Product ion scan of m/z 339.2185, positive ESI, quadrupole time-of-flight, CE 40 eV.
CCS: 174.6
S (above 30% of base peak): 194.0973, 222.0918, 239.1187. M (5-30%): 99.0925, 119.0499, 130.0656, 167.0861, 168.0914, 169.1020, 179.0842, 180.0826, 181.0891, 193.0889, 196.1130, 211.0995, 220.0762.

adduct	[M+H]+
formula	C20H26N4O
smiles	CN1CCN(Cc2cccc(NCc3cccc(C(N)=O)c3)c2)CC1
